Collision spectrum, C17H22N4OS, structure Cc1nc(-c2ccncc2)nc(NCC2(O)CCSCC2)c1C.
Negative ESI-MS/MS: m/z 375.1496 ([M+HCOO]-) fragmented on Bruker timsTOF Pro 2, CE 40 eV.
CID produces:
**0-5%** 269.1392
**5-30%** 184.0893 / 311.1311
**30-100%** 199.0987 / 213.1150 / 267.1257 / 329.1433
